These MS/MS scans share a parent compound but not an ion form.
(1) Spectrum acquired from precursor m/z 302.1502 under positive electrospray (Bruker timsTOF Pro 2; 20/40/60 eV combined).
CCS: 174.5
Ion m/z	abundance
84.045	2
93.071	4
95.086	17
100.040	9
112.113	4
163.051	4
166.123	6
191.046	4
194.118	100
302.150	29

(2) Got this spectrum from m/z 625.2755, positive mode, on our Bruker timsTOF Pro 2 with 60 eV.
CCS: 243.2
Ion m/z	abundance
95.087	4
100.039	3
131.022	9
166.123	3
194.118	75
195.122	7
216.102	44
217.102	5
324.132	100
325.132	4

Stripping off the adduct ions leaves 301.1429 from 302.1502 as [M+H]+; 301.1431 from 625.2755 as [2M+Na]+.
What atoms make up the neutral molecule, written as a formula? C16H19N3O3
Exercise: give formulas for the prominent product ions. from the [M+H]+ precursor, 191.046 C9H7N2O3+; 166.123 C10H16NO+; 163.051 C8H7N2O2+; 112.113 C7H14N+; 95.086 C7H11+
Structural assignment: O=C(CCc1nc(-c2ccoc2)no1)N1CCC(C2CC2)C1
